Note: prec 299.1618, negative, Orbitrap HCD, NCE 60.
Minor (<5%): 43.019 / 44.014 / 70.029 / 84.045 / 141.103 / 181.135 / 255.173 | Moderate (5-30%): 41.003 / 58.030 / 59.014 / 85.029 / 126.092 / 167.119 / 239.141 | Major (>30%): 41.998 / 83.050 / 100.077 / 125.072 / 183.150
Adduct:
[M-H]-
Deduce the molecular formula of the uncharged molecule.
C14H24N2O5
SMILES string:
CCOC(=O)N1CCC(NC(=O)CC(C)CC(=O)O)CC1
